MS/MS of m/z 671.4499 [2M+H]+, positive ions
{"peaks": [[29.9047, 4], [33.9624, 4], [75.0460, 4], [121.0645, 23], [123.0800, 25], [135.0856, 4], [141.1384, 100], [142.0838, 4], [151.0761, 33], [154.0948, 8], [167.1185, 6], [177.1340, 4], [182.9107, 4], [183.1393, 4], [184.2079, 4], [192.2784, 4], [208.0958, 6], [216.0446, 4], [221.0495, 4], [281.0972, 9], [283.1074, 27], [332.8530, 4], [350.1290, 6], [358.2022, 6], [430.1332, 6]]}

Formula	C18H29N3O3
Fragments	208.0958 C11H14NO3+, 151.0761 C9H11O2+, 141.1384 C8H17N2+, 123.0800 C8H11O+, 121.0645 C8H9O+
Smiles	C1CN2CCCCC2CN1C(=O)NC(CCOC)c1ccc(C)o1
Instrument	Bruker timsTOF Pro 2
Collision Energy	60 eV
Ccs	259.9
